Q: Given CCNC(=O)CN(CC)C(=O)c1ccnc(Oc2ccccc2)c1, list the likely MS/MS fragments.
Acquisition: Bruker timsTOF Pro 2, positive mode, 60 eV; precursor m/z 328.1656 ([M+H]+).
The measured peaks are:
77.0389[30]
104.0498[27]
115.0547[100]
142.0655[38]
143.0729[25]
170.0600[19]
171.0685[44]
199.0873[21]
CCS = 180.7
